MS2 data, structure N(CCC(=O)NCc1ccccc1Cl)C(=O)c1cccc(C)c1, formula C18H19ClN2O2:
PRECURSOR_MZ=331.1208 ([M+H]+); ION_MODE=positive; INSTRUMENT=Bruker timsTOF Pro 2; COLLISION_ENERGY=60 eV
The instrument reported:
65.038 3; 89.039 2 C7H5+; 91.054 100 C7H7+; 119.049 53 C8H7O+; 125.016 16 C7H6Cl+
